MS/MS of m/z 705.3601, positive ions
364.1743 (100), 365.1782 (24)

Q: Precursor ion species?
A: [2M+Na]+
Q: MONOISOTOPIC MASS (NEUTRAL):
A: 341.1852
Q: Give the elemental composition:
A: C18H23N5O2
Q: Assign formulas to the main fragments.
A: 364.1743 C18H23N5NaO2+
Q: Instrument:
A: Bruker timsTOF Pro 2
Q: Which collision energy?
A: 20 eV
Q: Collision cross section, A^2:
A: 257.6
